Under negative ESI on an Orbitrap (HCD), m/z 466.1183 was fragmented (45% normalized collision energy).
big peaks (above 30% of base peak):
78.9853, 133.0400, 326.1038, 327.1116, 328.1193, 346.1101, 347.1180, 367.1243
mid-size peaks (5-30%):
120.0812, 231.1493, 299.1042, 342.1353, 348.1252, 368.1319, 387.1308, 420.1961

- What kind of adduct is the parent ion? [M-H]-
- Which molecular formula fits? C20H20F3N5O3S
- Molecular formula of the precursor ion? C20H19F3N5O3S-
- Annotate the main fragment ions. 387.1308 C19H16F3N5O-, 368.1319 C19H16F2N5O-, 348.1252 C19H15FN5O-, 120.0812 C8H10N-, 78.9853 CH3O2S-
- Connectivity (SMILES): CN(c1cccc(CNc2nc(Nc3ccc(O)cc3)ncc2C(F)(F)F)c1)S(C)(=O)=O
